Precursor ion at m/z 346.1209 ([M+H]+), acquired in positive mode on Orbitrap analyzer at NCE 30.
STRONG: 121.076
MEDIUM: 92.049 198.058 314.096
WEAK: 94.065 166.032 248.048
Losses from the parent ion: CH4O (methanol) to 314.096
Formula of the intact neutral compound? C17H19N3O3S
Proposed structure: C(=O)(OC)c1c(NC(=O)CNCc2cccnc2)sc2c1CCC2
